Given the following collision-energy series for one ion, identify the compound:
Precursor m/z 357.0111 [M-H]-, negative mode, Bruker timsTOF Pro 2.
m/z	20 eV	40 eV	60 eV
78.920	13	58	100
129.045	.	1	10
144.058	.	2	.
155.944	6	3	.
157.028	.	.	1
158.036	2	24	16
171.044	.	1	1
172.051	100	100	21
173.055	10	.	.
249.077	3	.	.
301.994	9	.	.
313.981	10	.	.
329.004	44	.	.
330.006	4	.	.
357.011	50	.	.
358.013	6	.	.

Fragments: 78.920 Br-
Formula: C14H11BrN6O
Smiles: Cc1ccc(NC(=O)c2cncc(Br)c2)cc1-n1cnnn1
